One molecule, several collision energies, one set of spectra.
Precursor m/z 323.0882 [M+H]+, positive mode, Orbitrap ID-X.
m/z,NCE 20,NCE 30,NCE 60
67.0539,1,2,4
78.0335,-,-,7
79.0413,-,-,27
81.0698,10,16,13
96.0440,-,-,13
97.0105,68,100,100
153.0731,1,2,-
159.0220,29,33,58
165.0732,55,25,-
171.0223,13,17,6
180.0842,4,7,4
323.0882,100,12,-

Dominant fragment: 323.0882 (C15H19N2O2S2+) at low energy, 97.0105 (C5H5S+) at high energy.
1. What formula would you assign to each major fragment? 171.0223 C6H7N2O2S+, 165.0732 C10H13S+, 159.0220 C5H7N2O2S+, 97.0105 C5H5S+, 81.0698 C6H9+, 79.0413 C5H5N+
2. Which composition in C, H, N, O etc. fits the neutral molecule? C15H18N2O2S2
3. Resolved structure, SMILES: O=S(=O)(NCC1(c2ccsc2)CCCC1)c1cccnc1
